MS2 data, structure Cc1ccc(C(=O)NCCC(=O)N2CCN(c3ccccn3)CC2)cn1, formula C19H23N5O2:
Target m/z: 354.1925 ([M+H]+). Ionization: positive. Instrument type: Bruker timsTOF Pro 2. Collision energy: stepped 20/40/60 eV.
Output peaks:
m/z	abundance [%]
92.0499	35
120.0449	100
121.0764	44
149.0718	13
164.1188	65
191.0819	24
218.1292	14
354.1929	64
CCS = 179.2
